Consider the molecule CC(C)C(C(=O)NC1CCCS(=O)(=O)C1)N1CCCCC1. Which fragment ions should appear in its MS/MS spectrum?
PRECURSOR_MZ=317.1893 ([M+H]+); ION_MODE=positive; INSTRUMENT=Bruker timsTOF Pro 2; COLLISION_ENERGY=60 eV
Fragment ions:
major: 110.0972,140.1442
moderate: 84.0811,125.1208
minor: 69.0703,98.0964,119.0614,124.1125
